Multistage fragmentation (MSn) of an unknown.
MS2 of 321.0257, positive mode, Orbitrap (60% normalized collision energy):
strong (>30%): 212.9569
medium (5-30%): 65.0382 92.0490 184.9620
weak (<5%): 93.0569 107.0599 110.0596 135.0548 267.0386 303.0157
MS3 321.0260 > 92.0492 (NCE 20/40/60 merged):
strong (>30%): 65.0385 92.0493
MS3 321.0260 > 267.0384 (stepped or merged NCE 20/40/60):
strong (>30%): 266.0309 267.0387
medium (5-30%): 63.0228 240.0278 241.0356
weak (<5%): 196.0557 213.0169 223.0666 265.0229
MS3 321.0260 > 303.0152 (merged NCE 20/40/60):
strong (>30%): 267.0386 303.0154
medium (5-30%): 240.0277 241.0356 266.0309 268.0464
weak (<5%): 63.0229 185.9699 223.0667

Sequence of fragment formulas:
C15H11ClFN2OS+ -(C9H5ClFNOS)-> C6H6N+
C15H11ClFN2OS+ -(ClH3O)-> C15H8FN2S+
C15H11ClFN2OS+ -(H2O)-> C15H9ClFN2S+
adduct	[M+H]+
formula	C15H10ClFN2OS
smiles	O=C(NCc1cccnc1)c1sc2cc(F)ccc2c1Cl
